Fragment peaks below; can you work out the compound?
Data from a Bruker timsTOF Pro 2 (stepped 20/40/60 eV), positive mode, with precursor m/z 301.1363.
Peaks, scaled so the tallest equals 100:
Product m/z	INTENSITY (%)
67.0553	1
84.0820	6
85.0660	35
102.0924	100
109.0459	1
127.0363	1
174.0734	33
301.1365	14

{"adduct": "[M+H]+", "formula": "C14H18F2N2O3", "smiles": "N(CCOc1ccc(F)cc1F)C(=O)NCC1CCCO1"}
